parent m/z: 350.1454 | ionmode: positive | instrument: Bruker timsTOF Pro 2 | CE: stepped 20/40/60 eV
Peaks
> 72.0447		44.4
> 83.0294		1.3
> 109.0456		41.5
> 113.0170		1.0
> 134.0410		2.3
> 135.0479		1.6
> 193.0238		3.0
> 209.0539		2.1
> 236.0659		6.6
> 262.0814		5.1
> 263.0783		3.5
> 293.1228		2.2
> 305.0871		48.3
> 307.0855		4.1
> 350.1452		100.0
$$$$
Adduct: [M+H]+
Neutral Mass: 349.1373
Formula: C16H20FN5OS
Groups: urea; benzene ring; piperazine; aryl fluoride
Smiles: CN(C)C(=O)N1CCN(c2nnc(Cc3ccc(F)cc3)s2)CC1
Name: 4-{5-[(4-fluorophenyl)methyl]-1,3,4-thiadiazol-2-yl}-N,N-dimethylpiperazine-1-carboxamide
